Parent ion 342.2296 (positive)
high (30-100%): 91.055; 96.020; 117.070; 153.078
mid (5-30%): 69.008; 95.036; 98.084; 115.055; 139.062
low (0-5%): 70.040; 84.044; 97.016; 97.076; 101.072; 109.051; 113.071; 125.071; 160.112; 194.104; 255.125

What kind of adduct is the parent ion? [M+H]+
Possible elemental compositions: C19H27N5O (+2.2 ppm), C18H32ClN3O (-3.1 ppm), C13H29F2N5O3 (-4.5 ppm), C12H32N5O4P (+9.2 ppm); 17 CHNOPSFCl formulas within 10 ppm
Which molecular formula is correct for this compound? C19H27N5O
Major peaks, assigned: 153.078 C6H9N4O+; 96.020 C3H2N3O+; 91.055 C7H7+
What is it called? 2-benzyl-4-(1-tert-butyl-1H-1,2,4-triazole-3-carbonyl)-1-methylpiperazine
Structure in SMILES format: CN1CCN(C(=O)c2ncn(C(C)(C)C)n2)CC1Cc1ccccc1
Which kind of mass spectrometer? Bruker timsTOF Pro 2
Which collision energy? 60 eV
CCS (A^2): 189.9
